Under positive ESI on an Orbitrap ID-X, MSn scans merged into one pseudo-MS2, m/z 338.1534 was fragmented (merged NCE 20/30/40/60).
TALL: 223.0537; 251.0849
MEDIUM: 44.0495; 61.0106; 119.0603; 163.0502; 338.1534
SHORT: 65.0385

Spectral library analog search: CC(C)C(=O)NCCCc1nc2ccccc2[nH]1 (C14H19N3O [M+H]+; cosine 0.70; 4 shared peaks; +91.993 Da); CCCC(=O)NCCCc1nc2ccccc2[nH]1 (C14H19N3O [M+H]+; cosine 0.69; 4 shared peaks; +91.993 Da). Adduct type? [M+H]+. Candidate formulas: C16H23N3O3S (+0.3 ppm), C19H19F4N (+2.3 ppm), C9H20FN9O2S (+4.9 ppm); 24 CHNOPSFCl formulas within 5 ppm. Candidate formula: C16H23N3O3S. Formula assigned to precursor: C16H24N3O3S+. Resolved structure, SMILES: CCOC(=O)c1ccc(NC(=S)NCCN2CCOCC2)cc1.
